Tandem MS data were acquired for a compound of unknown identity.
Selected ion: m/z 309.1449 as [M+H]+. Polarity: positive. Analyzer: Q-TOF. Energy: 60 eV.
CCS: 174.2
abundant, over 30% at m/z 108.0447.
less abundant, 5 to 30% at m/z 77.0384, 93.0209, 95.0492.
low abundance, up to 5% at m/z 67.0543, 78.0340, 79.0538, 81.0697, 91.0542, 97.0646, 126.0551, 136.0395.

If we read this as [M+H]+, the neutral should be 309.1449 - 1.0073 = 308.1376 Da.
Searched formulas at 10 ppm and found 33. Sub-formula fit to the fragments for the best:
C15H20N2O5 +1.3 ppm, 100%
C16H16N6O -3.0 ppm, 100%
C8H18ClFN10 -4.0 ppm, 100%
C13H17FN6O2 -6.7 ppm, 100%
C14H21N4O2P -8.4 ppm, 100%
The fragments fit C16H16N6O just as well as C15H20N2O5, but the true formula is C15H20N2O5 (+1.3 ppm, RDBE 7).
Reading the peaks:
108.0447 C6H6NO+, loss of C9H15NO4
95.0492 C6H7O+, loss of C9H14N2O4
93.0209 C5H3NO+, loss of C10H18NO4
91.0542 C7H7+, loss of C8H14N2O5
77.0384 C6H5+, loss of C9H16N2O5
67.0543 C5H7+, loss of C10H14N2O5
Pieces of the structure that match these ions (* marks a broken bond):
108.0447 *c1cc(OC)ccn1
95.0492 *C(*)C1CCOCC1
93.0209 *Oc1ccnc(*)c1
This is 3-[(4-methoxypyridin-2-yl)formamido]-2-(oxan-4-yl)propanoic acid (C15H20N2O5): C1(C(CNC(=O)c2cc(OC)ccn2)C(=O)O)CCOCC1
